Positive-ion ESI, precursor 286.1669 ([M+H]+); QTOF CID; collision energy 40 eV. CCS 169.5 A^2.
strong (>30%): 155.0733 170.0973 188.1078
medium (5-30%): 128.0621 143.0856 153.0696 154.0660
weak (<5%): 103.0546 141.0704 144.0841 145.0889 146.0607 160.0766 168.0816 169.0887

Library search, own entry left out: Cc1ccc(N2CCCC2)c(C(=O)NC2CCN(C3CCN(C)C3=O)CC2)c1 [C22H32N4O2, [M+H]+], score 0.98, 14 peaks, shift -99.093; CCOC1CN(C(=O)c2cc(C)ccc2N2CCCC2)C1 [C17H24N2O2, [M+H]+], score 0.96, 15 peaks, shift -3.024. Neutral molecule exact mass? 285.1590. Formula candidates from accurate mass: C7H21ClFN9 (+1.3 ppm), C12H20FN5O2 (-1.7 ppm), C15H19N5O (+2.3 ppm), C11H24FNO6 (+3.0 ppm), C14H23NO5 (+7.0 ppm); 14 CHNOPSFCl formulas within 10 ppm. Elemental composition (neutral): C15H19N5O. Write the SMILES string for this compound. Cc1ccc(N2CCCC2)c(C(=O)NCc2nnc[nH]2)c1. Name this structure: 5-methyl-2-(pyrrolidin-1-yl)-N-[(4H-1,2,4-triazol-3-yl)methyl]benzamide.
